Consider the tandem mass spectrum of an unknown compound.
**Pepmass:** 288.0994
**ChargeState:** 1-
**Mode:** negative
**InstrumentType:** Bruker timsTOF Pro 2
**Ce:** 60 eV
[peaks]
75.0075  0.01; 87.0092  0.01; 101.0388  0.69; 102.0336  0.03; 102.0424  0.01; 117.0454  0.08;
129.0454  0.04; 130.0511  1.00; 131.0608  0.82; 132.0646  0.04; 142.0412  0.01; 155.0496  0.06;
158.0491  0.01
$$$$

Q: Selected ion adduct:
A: [M-H]-
Q: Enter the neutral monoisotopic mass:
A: 289.1063
Q: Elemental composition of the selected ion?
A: C14H14N3O4-
Q: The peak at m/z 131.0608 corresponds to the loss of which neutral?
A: C6H7NO4
Q: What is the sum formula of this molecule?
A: C14H15N3O4
Q: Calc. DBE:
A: 9
Q: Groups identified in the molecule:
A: carboxylic acid; amide; benzene ring; morpholine; pyrazole
Q: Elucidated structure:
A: c1ccc2c(CC(=O)N3CCOC(C(=O)O)C3)n[nH]c2c1
